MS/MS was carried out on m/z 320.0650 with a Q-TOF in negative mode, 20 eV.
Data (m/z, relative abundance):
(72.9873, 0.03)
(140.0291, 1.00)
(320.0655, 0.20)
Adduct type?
[M-H]-
Formula, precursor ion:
C13H14N5OS2-
Determine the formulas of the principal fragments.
140.0291 C5H6N3S-
Which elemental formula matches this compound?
C13H15N5OS2
In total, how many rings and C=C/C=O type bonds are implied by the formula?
9
Substructure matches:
urea; thiazole
Name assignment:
3-[cyclopropyl(1,3-thiazol-2-yl)methyl]-1-(5-cyclopropyl-1,3,4-thiadiazol-2-yl)urea
Structure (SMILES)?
O=C(Nc1nnc(C2CC2)s1)NC(c1nccs1)C1CC1
